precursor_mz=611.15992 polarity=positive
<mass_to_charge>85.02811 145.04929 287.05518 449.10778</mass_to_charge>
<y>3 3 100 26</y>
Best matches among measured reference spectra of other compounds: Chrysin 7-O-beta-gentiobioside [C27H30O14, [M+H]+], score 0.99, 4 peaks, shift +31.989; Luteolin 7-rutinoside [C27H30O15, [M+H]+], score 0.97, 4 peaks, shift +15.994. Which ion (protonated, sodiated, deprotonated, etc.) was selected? [M+H]+. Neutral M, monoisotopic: 610.1534. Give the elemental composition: C27H30O16. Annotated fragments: 449.10778 C21H21O11+, 287.05518 C15H11O6+, 85.02811 C4H5O2+. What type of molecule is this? Flavonoids. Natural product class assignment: Shikimates and Phenylpropanoids / Flavonoids. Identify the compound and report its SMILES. O=c1c(OC2OC(CO)C(O)C(O)C2O)c(-c2ccc(O)cc2)oc2cc(OC3OC(CO)C(O)C(O)C3O)cc(O)c12. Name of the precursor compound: Kaempferol 3,7-diglucoside. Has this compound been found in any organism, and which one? Vicia faba, Trigonella foenum-graecum, Wisteria floribunda, Vicia sepium and 10 more. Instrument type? Orbitrap ID-X. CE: 20% (normalized).
